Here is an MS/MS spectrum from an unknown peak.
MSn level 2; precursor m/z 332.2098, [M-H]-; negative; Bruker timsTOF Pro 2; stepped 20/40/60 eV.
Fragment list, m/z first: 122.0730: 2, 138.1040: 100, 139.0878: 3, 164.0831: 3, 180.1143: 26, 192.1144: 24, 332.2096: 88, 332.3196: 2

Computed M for [M-H]-: 332.2098 + 1.0073 = 333.2171
Of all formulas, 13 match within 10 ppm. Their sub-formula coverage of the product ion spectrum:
C17H27N5O2 +1.8 ppm, 100%
C12H28ClN9 +4.4 ppm, 100%
C12H25F2N9 -9.1 ppm, 100%
C15H26F3N5 +9.1 ppm, 100%
Peak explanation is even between C17H27N5O2 and C12H28ClN9. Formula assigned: C17H27N5O2 (+1.8 ppm, RDBE 7).
Annotated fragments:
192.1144 C10H14N3O-, loss of C7H12N2O
180.1143 C9H14N3O-, loss of C8H12N2O
138.1040 C7H12N3-, loss of C10H14N2O2
Observed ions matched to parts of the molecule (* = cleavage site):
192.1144 *CCC(=O)Nc1cc(C(C)(C)C)n[nH]1
180.1143 *CC(=O)Nc1cc(C(C)(C)C)n[nH]1
138.1040 *Nc1cc(C(C)(C)C)n[nH]1
Identified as CC(C)(C)c1cc(NC(=O)CCCc2nc(C(C)(C)C)no2)[nH]n1 (molecular formula C17H27N5O2).
